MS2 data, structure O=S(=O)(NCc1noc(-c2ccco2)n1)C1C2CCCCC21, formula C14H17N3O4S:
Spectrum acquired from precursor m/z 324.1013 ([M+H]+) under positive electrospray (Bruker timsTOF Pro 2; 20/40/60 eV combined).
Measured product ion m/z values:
peak_mz | Relative intensity | label
95.086 | 1.00 | C7H11+
188.075 | 0.33 | C8H14NO2S+
159.048 | 0.15 | C7H11O2S+
324.102 | 0.15 | C14H18N3O4S+
67.055 | 0.12 | C5H7+
93.071 | 0.11 | C7H9+
95.013 | 0.07 | 
166.062 | 0.04 | C7H8N3O2+
124.113 | 0.04 | 
77.040 | 0.04 | 
91.055 | 0.04 | 
212.013 | 0.03 | C7H6N3O3S+
79.055 | 0.02 | C6H7+
CCS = 174.6
